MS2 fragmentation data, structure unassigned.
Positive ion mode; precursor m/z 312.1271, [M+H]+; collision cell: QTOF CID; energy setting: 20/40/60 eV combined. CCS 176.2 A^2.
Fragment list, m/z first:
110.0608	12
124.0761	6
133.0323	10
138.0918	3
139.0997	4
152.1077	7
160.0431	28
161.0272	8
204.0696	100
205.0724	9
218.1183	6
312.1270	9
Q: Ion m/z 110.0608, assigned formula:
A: C6H8NO+
Q: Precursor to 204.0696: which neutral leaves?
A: C7H8O
Q: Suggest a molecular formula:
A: C15H21NO4S
Q: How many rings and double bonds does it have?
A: 6
Q: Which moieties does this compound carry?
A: amide; sulfone; benzene ring
Q: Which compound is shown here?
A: 2-(1,1-dioxo-1lambda6-thiolan-3-yl)-N-[2-(4-methylphenoxy)ethyl]acetamide
Q: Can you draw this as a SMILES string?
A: C1(CC(=O)NCCOc2ccc(C)cc2)CCS(=O)(=O)C1
